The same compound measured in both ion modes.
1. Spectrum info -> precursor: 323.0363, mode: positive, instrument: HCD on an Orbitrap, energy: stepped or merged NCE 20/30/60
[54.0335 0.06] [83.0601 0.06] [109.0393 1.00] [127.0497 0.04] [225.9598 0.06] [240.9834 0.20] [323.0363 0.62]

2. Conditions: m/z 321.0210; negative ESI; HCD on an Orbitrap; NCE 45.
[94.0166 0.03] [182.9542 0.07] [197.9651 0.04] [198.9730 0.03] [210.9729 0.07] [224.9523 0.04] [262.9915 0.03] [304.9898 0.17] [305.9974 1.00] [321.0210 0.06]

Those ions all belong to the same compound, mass 322.0290 from 323.0363 as [M+H]+; 322.0283 from 321.0210 as [M-H]-.
Write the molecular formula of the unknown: C13H11ClN4O2S
Which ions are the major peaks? from the [M-H]- precursor, 305.9974 C12H7ClN4O2S-; 304.9898 C12H6ClN4O2S-; 224.9523 C8H2ClN2O2S-; 210.9729 C8H4ClN2OS-; 197.9651 C7H3ClN2OS-
Putative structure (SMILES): COc1ccc(Cl)c2sc(NC(=O)c3ccnn3C)nc12
